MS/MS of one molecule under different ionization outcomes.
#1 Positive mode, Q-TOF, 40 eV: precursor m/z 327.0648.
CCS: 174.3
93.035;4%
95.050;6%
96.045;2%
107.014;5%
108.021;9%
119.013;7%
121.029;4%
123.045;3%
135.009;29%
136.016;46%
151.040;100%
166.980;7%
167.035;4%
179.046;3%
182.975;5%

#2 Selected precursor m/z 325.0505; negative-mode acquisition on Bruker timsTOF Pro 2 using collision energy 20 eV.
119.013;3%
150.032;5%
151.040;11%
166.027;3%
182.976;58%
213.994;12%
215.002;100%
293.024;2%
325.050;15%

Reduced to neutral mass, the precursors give 326.0575 from 327.0648 as [M+H]+; 326.0578 from 325.0505 as [M-H]-.
{"formula": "C13H14N2O6S", "fragments": "from the [M-H]- precursor, 215.002 C8H7O5S-, 213.994 C8H6O5S-, 182.976 C7H3O4S-, 151.040 C8H7O3-, 150.032 C8H6O3-", "smiles": "COC(=O)c1cc(S(=O)(=O)Nc2c(C)noc2C)ccc1O"}
